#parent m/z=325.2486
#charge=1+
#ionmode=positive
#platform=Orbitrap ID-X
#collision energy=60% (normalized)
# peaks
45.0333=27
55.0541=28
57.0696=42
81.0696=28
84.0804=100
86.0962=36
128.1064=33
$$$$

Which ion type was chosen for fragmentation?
[M+H]+
Annotated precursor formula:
C18H33N2O3+
Which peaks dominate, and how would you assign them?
86.0962 C5H12N+; 84.0804 C5H10N+; 57.0696 C4H9+
Loss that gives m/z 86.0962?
C13H21NO3
Determine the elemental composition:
C18H32N2O3
What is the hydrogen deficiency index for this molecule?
4
Molecular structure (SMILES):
COCC1CN(C(=O)NCC2(C3CCC3)CCC2)CC(C)(C)O1
